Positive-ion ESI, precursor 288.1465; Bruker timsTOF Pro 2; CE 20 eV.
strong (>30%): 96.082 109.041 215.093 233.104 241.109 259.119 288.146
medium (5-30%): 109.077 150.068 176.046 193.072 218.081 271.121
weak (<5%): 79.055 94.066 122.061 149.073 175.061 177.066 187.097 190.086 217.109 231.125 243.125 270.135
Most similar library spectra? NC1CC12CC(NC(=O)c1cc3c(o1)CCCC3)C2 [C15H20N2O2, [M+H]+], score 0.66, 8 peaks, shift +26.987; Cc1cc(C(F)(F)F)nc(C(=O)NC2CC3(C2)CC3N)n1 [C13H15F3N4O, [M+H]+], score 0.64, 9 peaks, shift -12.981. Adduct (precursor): [M+H]+. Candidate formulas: C14H17N5O2 (+3.5 ppm), C8H19F2N5O4 (-4.5 ppm), C10H23ClFN3O3 (-6.9 ppm); 19 CHNOPSFCl formulas within 10 ppm. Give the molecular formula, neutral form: C14H17N5O2. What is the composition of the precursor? C14H18N5O2+. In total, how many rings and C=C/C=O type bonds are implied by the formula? 9. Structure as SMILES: Cn1ccc(-c2cc(C(=O)NC3CC4(C3)CC4N)no2)n1.
